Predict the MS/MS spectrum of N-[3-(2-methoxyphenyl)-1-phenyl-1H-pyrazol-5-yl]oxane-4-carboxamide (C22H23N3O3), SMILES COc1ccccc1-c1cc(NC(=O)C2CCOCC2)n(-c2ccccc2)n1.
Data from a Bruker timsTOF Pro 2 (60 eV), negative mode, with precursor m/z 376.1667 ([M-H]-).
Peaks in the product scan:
mass | rel. int. | ion
233.0723 | 999 | C15H9N2O-
276.0783 | 662 | C16H10N3O2-
118.0296 | 465 | 
144.0450 | 393 | 
156.0323 | 390 | 
248.0817 | 282 | C15H10N3O-
157.0399 | 209 | 
193.0763 | 101 | 
200.0475 | 59 | 
141.0456 | 46 | C9H5N2-
102.0360 | 41 | 
117.0343 | 37 | 
Ion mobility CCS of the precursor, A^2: 199.7
